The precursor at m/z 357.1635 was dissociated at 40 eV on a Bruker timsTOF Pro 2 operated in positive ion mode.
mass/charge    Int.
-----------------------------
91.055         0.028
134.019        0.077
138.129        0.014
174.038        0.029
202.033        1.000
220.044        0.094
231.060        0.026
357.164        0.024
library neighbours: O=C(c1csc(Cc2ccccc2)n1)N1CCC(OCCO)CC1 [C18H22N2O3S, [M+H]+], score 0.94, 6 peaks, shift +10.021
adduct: [M+H]+
formula: C20H24N2O2S
precursor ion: C20H25N2O2S+
fragments: 220.044 C11H10NO2S+, 202.033 C11H8NOS+
diagnostic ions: 91.055 = benzyl/tropylium
groups: amide; benzene ring; piperidine; thiazole
smiles: O=C(c1csc(Cc2ccccc2)n1)N1CCC(C2CCCO2)CC1
